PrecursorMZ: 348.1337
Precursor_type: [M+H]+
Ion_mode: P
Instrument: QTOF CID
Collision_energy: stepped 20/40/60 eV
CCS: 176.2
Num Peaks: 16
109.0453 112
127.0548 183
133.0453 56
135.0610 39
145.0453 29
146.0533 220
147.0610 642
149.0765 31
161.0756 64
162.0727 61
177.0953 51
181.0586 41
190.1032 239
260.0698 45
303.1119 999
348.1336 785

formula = C15H17F4N3O2
smiles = O=C(N)CN1CCC(c2ccc(F)cc2)C(NC(=O)C(F)(F)F)C1
